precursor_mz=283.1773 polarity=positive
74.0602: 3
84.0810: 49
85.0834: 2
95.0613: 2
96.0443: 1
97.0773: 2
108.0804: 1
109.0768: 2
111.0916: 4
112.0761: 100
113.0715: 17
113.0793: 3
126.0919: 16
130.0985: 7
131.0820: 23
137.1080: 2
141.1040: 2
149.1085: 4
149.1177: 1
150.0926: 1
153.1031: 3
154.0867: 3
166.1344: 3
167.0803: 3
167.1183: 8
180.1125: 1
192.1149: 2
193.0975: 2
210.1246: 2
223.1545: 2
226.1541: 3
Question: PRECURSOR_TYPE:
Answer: [M+H]+
Question: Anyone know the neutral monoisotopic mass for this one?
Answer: 282.1692
Question: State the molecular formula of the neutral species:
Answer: C13H22N4O3
Question: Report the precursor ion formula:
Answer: C13H23N4O3+
Question: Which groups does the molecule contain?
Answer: amide, urea, piperidine
Question: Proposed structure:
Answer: CNC(=O)NC1CN(C(=O)C2CCCN(C(C)=O)C2)C1
Question: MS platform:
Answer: Bruker timsTOF Pro 2
Question: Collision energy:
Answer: 40 eV
